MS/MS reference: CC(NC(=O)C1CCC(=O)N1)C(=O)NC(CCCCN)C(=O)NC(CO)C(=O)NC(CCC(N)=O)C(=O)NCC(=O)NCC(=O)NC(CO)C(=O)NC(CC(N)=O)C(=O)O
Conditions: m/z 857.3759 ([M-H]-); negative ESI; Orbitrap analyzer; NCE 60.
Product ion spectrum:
95.0245/34 C4H3N2O-, 99.0194/31 C3H3N2O2-, 113.0351/39 C4H5N2O2-, 114.0191/25 C4H4NO3-, 127.0507/100 C5H7N2O2-, 130.0616/51 C4H8N3O2-, 156.0406/25, 166.0617/31 C7H8N3O2-, 169.0725/49 C6H9N4O2-, 180.0771/65 C8H10N3O2-, 180.1135/49 C9H14N3O-, 181.0612/27 C8H9N2O3-, 184.0720/43 C7H10N3O3-, 187.0830/62 C6H11N4O3-, 198.0877/48 C8H12N3O3-, 308.1721/31
